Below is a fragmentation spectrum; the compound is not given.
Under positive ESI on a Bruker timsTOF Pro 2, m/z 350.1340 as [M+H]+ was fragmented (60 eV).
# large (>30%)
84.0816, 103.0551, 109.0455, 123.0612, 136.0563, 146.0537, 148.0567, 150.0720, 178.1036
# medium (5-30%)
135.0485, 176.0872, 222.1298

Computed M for [M+H]+: 350.1340 - 1.0073 = 349.1267
76 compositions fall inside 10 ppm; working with C17H20FN3O2S (+2.0 ppm; RDBE 9).
Interpretation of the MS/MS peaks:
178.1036 C11H13FN+, loss of C6H8N2O2S
136.0563 C8H7FN+, loss of C9H14N2O2S
123.0612 C8H8F+, loss of C9H13N3O2S
109.0455 C7H6F+, loss of C10H15N3O2S; fluorobenzyl
84.0816 C5H10N+, loss of C12H11FN2O2S
Substructures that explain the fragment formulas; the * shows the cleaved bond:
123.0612 *CC(*)c1ccc(F)cc1
109.0455 *C(*)c1ccc(F)cc1
Taken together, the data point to CC1CN(C(C)C(=O)Nc2nccs2)CC(c2ccc(F)cc2)O1 (C17H20FN3O2S).
